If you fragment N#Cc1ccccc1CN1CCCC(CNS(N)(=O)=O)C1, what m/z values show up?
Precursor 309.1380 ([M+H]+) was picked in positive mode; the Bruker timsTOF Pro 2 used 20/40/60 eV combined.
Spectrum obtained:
Ion m/z | intensity
116.050 | 100
309.139 | 68
292.112 | 58
89.039 | 21
230.165 | 13
159.092 | 12
199.123 | 9
213.139 | 8
211.123 | 8
228.150 | 8
294.109 | 6
96.081 | 6
